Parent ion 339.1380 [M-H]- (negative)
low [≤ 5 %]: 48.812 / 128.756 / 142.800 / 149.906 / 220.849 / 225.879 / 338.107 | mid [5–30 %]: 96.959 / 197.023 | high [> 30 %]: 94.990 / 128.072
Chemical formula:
C16H24N2O4S
Precursor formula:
C16H23N2O4S-
Note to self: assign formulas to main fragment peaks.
128.072 C6H10NO2-; 96.959 HO4S-
Anyone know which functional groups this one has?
carboxylic acid; sulfonamide; benzene ring; piperidine
Structural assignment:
Cc1cccc(C)c1CCNS(=O)(=O)N1CCC(C(=O)O)CC1
Substance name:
1-{[2-(2,6-dimethylphenyl)ethyl]sulfamoyl}piperidine-4-carboxylic acid
Instrument:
Bruker timsTOF Pro 2
Which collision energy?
60 eV
Collision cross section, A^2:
199.4
